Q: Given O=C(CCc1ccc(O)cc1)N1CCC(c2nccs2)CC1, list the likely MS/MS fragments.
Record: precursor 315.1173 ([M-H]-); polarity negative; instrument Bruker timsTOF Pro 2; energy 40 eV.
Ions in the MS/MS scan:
#Peak m/z, rel_int
83.991, 3
84.045, 7
110.007, 6
123.014, 2
136.022, 3
138.038, 27
165.049, 13
167.065, 100
175.088, 4
207.060, 26
209.076, 81
CCS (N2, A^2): 172.1
